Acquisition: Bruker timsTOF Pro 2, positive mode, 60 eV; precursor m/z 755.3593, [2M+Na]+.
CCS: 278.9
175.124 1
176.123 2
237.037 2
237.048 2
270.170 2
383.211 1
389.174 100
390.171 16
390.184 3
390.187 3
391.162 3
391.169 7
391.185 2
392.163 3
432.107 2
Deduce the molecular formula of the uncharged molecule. C16H26N6O2S
What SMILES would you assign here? Cc1nc2n(n1)CCCC2NS(=O)(=O)c1c(C)nn(CC(C)C)c1C
